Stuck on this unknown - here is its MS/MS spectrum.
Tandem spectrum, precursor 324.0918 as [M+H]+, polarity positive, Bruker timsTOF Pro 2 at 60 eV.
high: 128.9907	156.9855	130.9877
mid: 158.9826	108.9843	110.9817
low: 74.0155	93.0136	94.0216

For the [M+H]+ case the neutral comes to 324.0918 - 1.0073 = 323.0845 Da.
10 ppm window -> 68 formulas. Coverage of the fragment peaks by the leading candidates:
C11H16F2N3O4P -0.4 ppm, 100%
C12H16ClF2N3O3 -0.9 ppm, 100%
C15H15ClFN3O2 +2.6 ppm, 100%
Same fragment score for C15H15ClFN3O2 and C11H16F2N3O4P; reported formula C15H15ClFN3O2 (error +2.6 ppm, RDBE 9).
Fragment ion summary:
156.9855 C7H3ClFO+, loss of C8H13N3O
128.9907 C6H3ClF+, loss of C9H13N3O2
108.9843 C6H2Cl+, loss of C9H14FN3O2
93.0136 C6H2F+, loss of C9H14ClN3O2
The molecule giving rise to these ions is Cc1noc(C2CCCN(C(=O)c3ccc(Cl)cc3F)C2)n1 (C15H15ClFN3O2).
